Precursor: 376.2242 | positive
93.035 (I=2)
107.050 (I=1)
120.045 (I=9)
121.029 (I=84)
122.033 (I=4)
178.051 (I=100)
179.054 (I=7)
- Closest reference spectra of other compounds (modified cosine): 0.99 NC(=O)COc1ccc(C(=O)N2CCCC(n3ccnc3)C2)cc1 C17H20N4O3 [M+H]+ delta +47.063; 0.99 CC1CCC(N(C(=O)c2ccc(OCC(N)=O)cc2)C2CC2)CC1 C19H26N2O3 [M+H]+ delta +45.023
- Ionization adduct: [M+H]+
- Enter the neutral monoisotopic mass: 375.2158
- Elemental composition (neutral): C20H29N3O4
- Precursor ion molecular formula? C20H30N3O4+
- Going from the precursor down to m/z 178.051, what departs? C11H22N2O
- What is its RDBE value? 8
- Structural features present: amide, tertiary amine, benzene ring, piperidine, morpholine
- What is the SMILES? NC(=O)COc1ccc(C(=O)N2CCC(CCN3CCOCC3)CC2)cc1
- Instrument: Bruker timsTOF Pro 2
- Energy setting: 40 eV
- CCS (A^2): 194.9
